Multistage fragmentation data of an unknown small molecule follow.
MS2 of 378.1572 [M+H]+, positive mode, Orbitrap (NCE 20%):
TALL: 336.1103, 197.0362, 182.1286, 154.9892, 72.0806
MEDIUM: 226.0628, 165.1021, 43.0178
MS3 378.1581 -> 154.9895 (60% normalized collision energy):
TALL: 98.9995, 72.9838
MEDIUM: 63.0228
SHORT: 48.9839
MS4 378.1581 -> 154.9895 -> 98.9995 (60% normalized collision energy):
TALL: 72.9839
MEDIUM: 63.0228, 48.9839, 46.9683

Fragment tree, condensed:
C19H25ClN3O3+ -(C12H21N3O)-> C7H4ClO2+ -(C2O2)-> C5H4Cl+
Give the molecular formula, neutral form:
C19H24ClN3O3
SMILES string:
CC(C)Oc1ccc(Cl)cc1C(=O)NC(c1nc(C2CC2)no1)C(C)C
